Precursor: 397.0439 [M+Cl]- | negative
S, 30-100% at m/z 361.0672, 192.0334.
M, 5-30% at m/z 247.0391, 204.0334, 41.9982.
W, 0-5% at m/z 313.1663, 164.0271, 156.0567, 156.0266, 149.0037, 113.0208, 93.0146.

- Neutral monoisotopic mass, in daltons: 362.0746
- What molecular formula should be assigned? C17H13ClF2N4O
- Assign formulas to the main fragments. 361.0672 C17H12ClF2N4O-, 247.0391 C11H8ClN4O-, 204.0334 C10H7ClN3-, 192.0334 C9H7ClN3-, 41.9982 CNO-
- In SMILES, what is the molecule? O=C(NCCc1nc(-c2ccc(Cl)cc2)n[nH]1)c1cc(F)cc(F)c1
- Instrument: Orbitrap ID-X, MSn scans merged into one pseudo-MS2
- Collision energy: stepped or merged NCE 15/20/40/60
